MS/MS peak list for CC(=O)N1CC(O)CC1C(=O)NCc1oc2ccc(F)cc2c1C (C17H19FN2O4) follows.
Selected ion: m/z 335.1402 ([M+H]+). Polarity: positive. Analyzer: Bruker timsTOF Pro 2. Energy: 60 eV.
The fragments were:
large, above 30% of base peak at m/z 163.0558 [C10H8FO+] / 115.0551 / 133.0455 [C9H6F+] / 86.0612 [C4H8NO+].
medium, 5-30% at m/z 109.0450 [C7H6F+] / 146.0544 [C10H7F+] / 135.0647 / 68.0482 [C4H6N+] / 83.0306.
small, below 5% at m/z 89.0403 / 99.0206.
CCS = 179.3
